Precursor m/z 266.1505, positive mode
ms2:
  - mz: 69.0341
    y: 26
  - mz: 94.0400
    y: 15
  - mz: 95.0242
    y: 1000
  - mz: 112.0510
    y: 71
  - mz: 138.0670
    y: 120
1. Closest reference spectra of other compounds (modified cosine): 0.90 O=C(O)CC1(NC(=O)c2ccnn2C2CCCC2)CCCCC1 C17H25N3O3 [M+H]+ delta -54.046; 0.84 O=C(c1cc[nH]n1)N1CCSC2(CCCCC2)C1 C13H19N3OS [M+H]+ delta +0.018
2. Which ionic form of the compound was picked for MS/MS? [M+H]+
3. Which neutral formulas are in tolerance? C13H19N3O3 (+2.2 ppm), C11H24NO4P (-4.0 ppm), C7H20N7O2P (+6.1 ppm), C13H22ClF2N (+8.8 ppm); 10 CHNOPSFCl formulas within 10 ppm
4. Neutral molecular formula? C13H19N3O3
5. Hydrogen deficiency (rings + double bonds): 6
6. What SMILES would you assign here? CC(CC(=O)O)NC(=O)c1ccnn1CC1CCC1
7. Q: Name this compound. 3-{[1-(cyclobutylmethyl)-1H-pyrazol-5-yl]formamido}butanoic acid
8. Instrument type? Bruker timsTOF Pro 2
9. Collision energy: 40 eV
10. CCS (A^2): 164.2
